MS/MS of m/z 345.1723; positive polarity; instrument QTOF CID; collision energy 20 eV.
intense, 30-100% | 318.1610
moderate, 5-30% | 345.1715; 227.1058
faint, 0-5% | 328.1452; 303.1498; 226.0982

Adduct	[M+H]+
Neutral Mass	344.1637
Formula	C21H20N4O
Fragments	328.1452 C21H18N3O+, 227.1058 C13H13N3O+
Smiles	Cc1ncncc1C(=O)N1CCN(Cc2ccccc2)c2ccccc21
